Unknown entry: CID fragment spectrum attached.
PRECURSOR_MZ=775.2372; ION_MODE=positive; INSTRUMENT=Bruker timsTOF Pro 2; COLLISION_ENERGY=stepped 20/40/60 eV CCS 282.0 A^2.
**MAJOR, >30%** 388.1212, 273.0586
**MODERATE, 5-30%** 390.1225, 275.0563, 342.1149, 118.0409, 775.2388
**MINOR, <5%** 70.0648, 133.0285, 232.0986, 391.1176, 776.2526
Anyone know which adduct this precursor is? [2M+H]+. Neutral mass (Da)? 387.1140. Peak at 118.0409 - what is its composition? C8H6O+. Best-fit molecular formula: C20H21NO5S. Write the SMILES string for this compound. Cc1ccc(S(=O)(=O)Cc2ccc(C(=O)N3CCCC3C(=O)O)cc2)cc1.
